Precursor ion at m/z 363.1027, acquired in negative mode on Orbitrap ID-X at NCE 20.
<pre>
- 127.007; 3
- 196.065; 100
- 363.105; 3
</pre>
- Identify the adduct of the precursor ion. [M-H]-
- MONOISOTOPIC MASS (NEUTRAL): 364.1102
- So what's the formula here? C17H18ClFN4O2
- Fragment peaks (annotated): 196.065 C9H11ClN3-
- List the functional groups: methoxy; urea; benzene ring; pyridine; piperazine; aryl fluoride; aryl chloride
- Predicted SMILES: n1ccc(N2CCN(C(=O)Nc3ccc(OC)c(F)c3)CC2)c(Cl)c1
